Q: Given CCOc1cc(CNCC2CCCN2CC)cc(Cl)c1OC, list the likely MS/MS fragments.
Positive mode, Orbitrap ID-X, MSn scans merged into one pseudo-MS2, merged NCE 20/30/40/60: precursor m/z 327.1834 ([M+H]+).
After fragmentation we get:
strong (>30%): 84.0806 112.1119 171.0207 199.0519
medium (5-30%): 53.0022 56.0494 128.0022 155.9971
